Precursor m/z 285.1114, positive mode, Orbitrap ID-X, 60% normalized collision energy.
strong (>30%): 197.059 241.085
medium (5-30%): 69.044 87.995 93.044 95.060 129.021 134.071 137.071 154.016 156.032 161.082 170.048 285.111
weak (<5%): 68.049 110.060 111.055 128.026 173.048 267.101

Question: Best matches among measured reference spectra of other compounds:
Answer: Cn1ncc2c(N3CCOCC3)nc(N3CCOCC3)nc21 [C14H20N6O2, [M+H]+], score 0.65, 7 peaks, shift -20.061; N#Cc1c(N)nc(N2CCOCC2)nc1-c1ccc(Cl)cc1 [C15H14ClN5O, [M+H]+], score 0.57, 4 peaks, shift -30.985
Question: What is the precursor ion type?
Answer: [M+H]+
Question: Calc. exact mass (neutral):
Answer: 284.1040
Question: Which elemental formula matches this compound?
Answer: C12H17ClN4O2
Question: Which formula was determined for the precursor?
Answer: C12H18ClN4O2+
Question: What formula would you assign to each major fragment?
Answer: 267.101 C12H16ClN4O+; 241.085 C10H14ClN4O+; 197.059 C8H10ClN4+; 170.048 C7H9ClN3+; 161.082 C8H9N4+; 156.032 C6H7ClN3+; 154.016 C6H5ClN3+; 134.071 C7H8N3+
Question: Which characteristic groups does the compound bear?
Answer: morpholine, pyrimidine, aryl chloride
Question: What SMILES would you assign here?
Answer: Clc1cc(N2CCOCC2)nc(N2CCOCC2)n1
